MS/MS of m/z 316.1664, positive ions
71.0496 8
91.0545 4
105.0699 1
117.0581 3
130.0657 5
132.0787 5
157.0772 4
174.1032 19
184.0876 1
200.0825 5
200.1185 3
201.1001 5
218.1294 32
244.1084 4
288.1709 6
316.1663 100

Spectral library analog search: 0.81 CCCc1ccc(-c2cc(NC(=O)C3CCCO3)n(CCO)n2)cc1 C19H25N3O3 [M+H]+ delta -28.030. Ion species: [M+H]+. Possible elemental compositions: C14H22FN3O4 (-1.0 ppm), C17H21N3O3 (+2.6 ppm), C15H23F2N3S (+3.3 ppm); 33 CHNOPSFCl formulas within 10 ppm. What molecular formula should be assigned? C17H21N3O3. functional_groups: amide; alcohol; benzene ring; pyrazole. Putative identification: N-[1-(2-hydroxyethyl)-3-(2-methylphenyl)-1H-pyrazol-5-yl]oxolane-2-carboxamide. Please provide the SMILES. Cc1ccccc1-c1cc(NC(=O)C2CCCO2)n(CCO)n1. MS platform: Bruker timsTOF Pro 2. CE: stepped 20/40/60 eV. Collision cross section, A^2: 178.9.
